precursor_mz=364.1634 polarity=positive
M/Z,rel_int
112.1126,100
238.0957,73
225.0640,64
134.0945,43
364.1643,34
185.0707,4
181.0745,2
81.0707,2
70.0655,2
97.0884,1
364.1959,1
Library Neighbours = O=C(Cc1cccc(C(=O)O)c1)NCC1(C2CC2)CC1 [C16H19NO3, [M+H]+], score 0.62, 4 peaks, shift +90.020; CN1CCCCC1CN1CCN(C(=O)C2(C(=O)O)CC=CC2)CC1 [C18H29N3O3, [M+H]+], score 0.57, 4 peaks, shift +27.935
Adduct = [M+Na]+
Formula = C19H23N3O3
Fragments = 238.0957 C12H13N3NaO+; 134.0945 C7H13NNa+; 112.1126 C7H14N+
Name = 1-(N-methyl-3-methyl-1-phenyl-1H-pyrazole-4-amido)cyclohexane-1-carboxylic acid
Smiles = Cc1nn(-c2ccccc2)cc1C(=O)N(C)C1(C(=O)O)CCCCC1
Instrument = Bruker timsTOF Pro 2
Collision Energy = 20/40/60 eV combined
Ccs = 197.8
